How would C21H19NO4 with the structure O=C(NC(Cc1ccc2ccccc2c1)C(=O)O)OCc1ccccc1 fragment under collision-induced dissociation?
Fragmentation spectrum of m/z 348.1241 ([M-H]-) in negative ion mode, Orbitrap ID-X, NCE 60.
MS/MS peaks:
41.9980	229
141.0702	999
153.0702	301
197.0599	43
